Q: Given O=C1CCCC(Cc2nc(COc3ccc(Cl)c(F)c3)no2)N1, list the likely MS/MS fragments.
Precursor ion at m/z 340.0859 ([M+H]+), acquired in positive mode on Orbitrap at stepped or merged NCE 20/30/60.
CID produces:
over 30%:
55.0176 [C3H3O+],98.0598 [C5H8NO+]
5 to 30%:
70.0648 [C4H8N+],201.0225 [C8H7ClFN2O+],340.0852 [C15H16ClFN3O3+]
up to 5%:
55.0540 [C4H7+],166.0537,243.0333 [C10H9ClFN2O2+]
